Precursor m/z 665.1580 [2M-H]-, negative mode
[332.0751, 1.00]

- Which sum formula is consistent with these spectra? C14H14F3NO5
- MS2 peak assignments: 332.0751 C14H13F3NO5-
- MS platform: Bruker timsTOF Pro 2
- Which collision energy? 20 eV
- Collision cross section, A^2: 239.1
